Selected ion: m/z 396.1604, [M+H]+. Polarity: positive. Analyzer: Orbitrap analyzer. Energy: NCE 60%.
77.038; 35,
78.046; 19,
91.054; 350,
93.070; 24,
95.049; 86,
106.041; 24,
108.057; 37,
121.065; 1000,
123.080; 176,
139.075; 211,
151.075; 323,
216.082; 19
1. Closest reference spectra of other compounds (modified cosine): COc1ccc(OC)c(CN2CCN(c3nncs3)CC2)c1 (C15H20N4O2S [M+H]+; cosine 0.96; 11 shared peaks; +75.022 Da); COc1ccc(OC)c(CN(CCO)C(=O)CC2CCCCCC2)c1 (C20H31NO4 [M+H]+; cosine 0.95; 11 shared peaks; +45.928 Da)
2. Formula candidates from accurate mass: C23H22FNO4 (-0.4 ppm), C17H28Cl2FN3O2 (-2.9 ppm), C20H23F2NO5 (-3.3 ppm); 54 CHNOPSFCl formulas within 5 ppm
3. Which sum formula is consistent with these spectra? C23H22FNO4
4. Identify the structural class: Benzenoids > Benzene and substituted derivatives > Diphenylethers
5. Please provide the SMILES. COc1ccc(OC)c(CN(C(C)=O)c2cc(F)ccc2Oc2ccccc2)c1
